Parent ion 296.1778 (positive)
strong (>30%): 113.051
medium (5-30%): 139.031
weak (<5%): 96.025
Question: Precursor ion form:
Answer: [M+H]+
Question: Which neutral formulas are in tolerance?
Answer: C12H23F2N3O3 (-0.8 ppm), C15H22FN3O2 (+3.1 ppm), C18H21N3O (+7.0 ppm), C8H19F2N9O (+8.3 ppm); 14 CHNOPSFCl formulas within 10 ppm
Question: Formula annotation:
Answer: C15H22FN3O2
Question: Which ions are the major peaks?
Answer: 139.031 C6H4FN2O+; 113.051 C5H6FN2+
Question: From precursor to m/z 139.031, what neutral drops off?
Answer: C9H19NO
Question: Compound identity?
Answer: 3-{[(2S,3R)-2-tert-butyloxolan-3-yl]methyl}-1-(3-fluoropyridin-4-yl)urea
Question: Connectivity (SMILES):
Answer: CC(C)(C)C1OCCC1CNC(=O)Nc1ccncc1F
Question: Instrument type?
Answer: Bruker timsTOF Pro 2
Question: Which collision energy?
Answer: 40 eV
Question: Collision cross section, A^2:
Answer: 178.1
